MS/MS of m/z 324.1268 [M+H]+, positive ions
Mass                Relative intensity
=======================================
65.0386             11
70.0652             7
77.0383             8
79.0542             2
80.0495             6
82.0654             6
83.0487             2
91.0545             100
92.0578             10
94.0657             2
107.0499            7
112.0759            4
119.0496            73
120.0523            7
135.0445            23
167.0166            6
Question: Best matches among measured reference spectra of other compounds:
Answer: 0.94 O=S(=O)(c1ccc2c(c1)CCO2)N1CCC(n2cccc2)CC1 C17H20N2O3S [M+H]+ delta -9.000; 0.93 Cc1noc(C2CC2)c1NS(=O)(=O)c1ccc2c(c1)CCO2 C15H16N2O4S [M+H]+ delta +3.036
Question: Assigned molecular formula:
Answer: C16H21NO4S
Question: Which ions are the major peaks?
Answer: 167.0166 C8H7O2S+; 119.0496 C8H7O+; 107.0499 C7H7O+; 91.0545 C7H7+; 80.0495 C5H6N+; 77.0383 C6H5+; 70.0652 C4H8N+; 65.0386 C5H5+
Question: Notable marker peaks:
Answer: 91.0545 = benzyl/tropylium, 77.0383 = phenyl
Question: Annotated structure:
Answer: O=S(=O)(c1ccc2c(c1)CCO2)N(CC1CCOC1)C1CC1
Question: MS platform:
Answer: Bruker timsTOF Pro 2
Question: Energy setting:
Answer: 60 eV
Question: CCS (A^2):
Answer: 167.1
